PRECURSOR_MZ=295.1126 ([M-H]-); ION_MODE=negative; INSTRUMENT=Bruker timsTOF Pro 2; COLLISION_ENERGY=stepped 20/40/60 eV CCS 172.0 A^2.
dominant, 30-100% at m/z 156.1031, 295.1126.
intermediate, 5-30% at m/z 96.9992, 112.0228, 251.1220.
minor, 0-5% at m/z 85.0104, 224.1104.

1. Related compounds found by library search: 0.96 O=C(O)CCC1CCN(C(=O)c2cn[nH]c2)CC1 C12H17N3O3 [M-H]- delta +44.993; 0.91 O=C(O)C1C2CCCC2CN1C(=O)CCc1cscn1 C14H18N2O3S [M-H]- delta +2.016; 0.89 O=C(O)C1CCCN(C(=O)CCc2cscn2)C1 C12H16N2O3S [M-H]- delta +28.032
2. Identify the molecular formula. C14H20N2O3S
3. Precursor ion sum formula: C14H19N2O3S-
4. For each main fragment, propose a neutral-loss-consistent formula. 251.1220 C13H19N2OS-; 156.1031 C8H14NO2-; 112.0228 C5H6NS-
5. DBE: 6
6. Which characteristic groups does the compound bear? carboxylic acid, amide, thiazole
7. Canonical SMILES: CC1CCC(NC(=O)CCc2cscn2)(C(=O)O)CC1
